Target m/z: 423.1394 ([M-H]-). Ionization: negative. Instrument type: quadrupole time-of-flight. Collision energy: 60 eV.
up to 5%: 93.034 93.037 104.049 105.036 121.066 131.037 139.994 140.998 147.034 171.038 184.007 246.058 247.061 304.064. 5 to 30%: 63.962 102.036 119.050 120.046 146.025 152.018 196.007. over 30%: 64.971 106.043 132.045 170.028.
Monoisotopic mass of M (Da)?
424.1457
Top-ranked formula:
C23H24N2O4S
Major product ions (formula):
170.028 C7H8NO2S-; 132.045 C8H6NO-; 119.050 C8H7O-; 106.043 C7H6O-; 64.971 HO2S-
SMILES:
N(CCc1ccccc1OC)C(=O)c1cccc(S(=O)(=O)NCc2ccccc2)c1
